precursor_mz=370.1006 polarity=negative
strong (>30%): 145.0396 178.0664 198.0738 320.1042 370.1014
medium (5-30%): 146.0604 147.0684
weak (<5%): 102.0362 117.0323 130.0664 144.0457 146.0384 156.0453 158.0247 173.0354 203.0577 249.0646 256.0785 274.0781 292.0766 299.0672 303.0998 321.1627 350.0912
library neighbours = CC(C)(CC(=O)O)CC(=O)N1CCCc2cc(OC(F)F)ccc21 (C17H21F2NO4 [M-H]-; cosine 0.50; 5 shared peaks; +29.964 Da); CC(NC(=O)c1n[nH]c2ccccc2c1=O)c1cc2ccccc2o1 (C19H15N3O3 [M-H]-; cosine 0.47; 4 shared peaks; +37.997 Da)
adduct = [M-H]-
formula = C19H15F2N3O3
smiles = O=C(c1n[nH]c(=O)c2ccccc12)N1CCCc2cc(OC(F)F)ccc21
instrument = Bruker timsTOF Pro 2
collision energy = 40 eV
ccs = 197.9
